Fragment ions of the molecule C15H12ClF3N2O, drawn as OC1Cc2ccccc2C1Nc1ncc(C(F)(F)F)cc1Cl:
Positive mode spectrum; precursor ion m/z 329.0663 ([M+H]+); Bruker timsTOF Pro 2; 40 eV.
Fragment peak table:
strong (>30%): 133.0651 105.0702
medium (5-30%): 197.0093 115.0545 91.0549 103.0547 79.0549
weak (<5%): 77.0391
CCS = 167.7
